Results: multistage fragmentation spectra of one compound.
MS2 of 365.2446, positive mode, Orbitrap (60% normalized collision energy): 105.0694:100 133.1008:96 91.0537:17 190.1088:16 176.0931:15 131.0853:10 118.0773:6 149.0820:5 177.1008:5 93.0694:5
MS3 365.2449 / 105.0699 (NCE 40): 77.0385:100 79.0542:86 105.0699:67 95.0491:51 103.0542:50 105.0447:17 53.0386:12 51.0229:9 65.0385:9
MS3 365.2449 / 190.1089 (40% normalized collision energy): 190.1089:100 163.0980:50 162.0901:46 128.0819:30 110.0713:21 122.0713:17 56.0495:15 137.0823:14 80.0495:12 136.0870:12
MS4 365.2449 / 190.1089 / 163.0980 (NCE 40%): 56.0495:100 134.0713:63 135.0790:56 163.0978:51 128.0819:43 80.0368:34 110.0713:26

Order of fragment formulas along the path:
C21H29N6+, minus C13H20N6 gives C8H9+
C21H29N6+, minus C12H17N gives C9H12N5+, minus CHN gives C8H11N4+
In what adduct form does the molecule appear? [M+H]+
Formula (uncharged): C21H28N6
Resolved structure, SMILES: CCc1nnc2cc(N3CCN(Cc4ccc(C(C)C)cc4)CC3)cnn12
